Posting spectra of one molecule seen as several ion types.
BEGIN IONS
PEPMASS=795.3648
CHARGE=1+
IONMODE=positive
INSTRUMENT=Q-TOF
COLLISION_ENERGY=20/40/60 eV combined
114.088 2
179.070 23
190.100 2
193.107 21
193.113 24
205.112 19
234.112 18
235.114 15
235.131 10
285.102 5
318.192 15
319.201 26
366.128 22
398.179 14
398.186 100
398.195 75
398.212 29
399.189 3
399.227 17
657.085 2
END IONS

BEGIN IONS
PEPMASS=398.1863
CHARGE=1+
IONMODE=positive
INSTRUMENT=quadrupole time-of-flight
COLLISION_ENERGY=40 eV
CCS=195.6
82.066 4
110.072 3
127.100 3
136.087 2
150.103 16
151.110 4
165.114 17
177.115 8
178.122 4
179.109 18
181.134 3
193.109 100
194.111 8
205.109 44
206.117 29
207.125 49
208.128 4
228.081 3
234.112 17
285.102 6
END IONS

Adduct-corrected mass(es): 397.1788 from 795.3648 as [2M+H]+, 397.1790 from 398.1863 as [M+H]+.
{"formula": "C17H27N5O4S", "fragments": "from the [2M+H]+ precursor, 398.186 C17H28N5O4S+, 318.192 C16H24N5O2+, 285.102 C11H17N4O3S+", "name": "N-(cyclobutylmethyl)-2-{N-[1-(1-methyl-1H-pyrazol-5-yl)-2-oxopiperidin-3-yl]methanesulfonamido}acetamide", "smiles": "Cn1nccc1N1CCCC(N(CC(=O)NCC2CCC2)S(C)(=O)=O)C1=O"}
